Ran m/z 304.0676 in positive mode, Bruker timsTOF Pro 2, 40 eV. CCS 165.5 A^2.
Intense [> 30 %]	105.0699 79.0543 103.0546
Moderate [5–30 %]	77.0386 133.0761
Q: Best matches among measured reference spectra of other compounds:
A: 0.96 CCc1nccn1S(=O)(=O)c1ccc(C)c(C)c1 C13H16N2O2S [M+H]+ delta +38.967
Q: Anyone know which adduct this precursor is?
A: [M+H]+
Q: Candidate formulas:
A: C12H17NO4S2 (+1.4 ppm), C8H13F3N3O4P (+2.5 ppm), C9H16ClF2N3O2S (-5.5 ppm), C15H11ClFN3O (+9.4 ppm); 53 CHNOPSFCl formulas within 10 ppm
Q: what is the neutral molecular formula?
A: C12H17NO4S2
Q: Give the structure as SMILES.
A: CCc1ccc(S(=O)(=O)NC2CCS(=O)(=O)C2)cc1
